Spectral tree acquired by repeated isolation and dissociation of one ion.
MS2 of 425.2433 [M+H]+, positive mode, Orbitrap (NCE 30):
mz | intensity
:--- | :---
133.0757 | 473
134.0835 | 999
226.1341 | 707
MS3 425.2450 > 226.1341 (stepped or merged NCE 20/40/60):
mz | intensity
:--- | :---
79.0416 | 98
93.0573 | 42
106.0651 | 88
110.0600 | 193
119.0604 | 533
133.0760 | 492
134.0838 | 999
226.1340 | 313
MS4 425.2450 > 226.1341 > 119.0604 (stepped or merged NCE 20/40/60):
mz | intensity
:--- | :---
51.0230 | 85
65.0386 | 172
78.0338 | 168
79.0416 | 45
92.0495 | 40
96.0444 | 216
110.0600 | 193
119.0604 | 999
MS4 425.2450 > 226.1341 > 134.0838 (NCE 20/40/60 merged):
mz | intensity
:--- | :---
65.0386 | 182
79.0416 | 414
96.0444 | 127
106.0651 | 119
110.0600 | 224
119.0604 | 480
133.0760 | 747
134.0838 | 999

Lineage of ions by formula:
C26H29N6+ -(C12H13N3)-> C14H16N3+ -(C7H9N)-> C7H7N2+
C26H29N6+ -(C12H13N3)-> C14H16N3+ -(C6H6N)-> C8H10N2+
{"formula": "C26H28N6", "class": "Organoheterocyclic compounds > Pyridines and derivatives > 2-pyridylmethylamines", "smiles": "c1ccc(CN(CCN(Cc2ccccn2)Cc2ccccn2)Cc2ccccn2)nc1", "name": "TPEN"}
